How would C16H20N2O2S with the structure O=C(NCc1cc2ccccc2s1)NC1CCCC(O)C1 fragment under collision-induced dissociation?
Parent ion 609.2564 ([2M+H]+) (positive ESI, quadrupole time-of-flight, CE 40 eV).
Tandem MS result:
305.1321 (1.00)
116.1080 (0.89)
287.1212 (0.43)
147.0266 (0.24)
153.1029 (0.09)
171.1142 (0.08)
81.0718 (0.04)
98.0964 (0.04)
